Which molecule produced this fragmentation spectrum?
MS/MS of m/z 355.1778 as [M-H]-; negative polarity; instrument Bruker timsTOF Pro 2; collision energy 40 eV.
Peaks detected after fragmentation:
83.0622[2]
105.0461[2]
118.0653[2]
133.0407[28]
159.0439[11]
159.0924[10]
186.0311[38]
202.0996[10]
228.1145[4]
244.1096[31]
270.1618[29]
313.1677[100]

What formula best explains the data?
C19H24N4O3
Predicted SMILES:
CC(=O)N1CCCCC1C(=O)Nc1ccc(-c2nc(C(C)C)no2)cc1
